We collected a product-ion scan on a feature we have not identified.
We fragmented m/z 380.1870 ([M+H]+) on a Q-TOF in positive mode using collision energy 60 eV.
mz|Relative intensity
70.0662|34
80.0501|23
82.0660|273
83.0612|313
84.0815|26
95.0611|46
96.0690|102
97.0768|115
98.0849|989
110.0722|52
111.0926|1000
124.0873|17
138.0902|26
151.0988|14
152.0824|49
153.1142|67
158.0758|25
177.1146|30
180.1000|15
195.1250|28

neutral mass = 379.1790
precursor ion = C16H26N7O2S+
fragments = 111.0926 C6H11N2+, 98.0849 C5H10N2+, 97.0768 C5H9N2+, 83.0612 C4H7N2+, 82.0660 C5H8N+
formula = C16H25N7O2S
rdbe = 8
groups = amide, tertiary amine, piperazine
smiles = Cc1nc(CN2CCN(CC(=O)Nc3nnc(CC(C)C)s3)CC2)no1
